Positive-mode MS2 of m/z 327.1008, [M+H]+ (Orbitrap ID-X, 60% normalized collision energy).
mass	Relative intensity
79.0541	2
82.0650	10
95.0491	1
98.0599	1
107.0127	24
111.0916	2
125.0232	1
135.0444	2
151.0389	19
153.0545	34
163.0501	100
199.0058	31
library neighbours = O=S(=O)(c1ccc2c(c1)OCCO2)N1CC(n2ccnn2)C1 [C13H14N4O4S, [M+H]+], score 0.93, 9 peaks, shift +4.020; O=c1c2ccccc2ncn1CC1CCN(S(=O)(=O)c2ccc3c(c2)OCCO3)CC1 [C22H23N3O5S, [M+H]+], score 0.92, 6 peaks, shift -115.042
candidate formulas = C17H15ClN4O (+0.3 ppm), C14H18N2O5S (-0.4 ppm), C12H12F2N6O3 (-1.1 ppm), C11H16F2N2O7 (+3.0 ppm), C10H12ClFN10 (+5.0 ppm); 37 CHNOPSFCl formulas within 5 ppm
formula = C14H18N2O5S
fragments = 199.0058 C8H7O4S+, 107.0127 C6H3O2+, 82.0650 C5H8N+
smiles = NC(=O)C1CCN(S(=O)(=O)c2ccc3c(c2)OCCO3)CC1
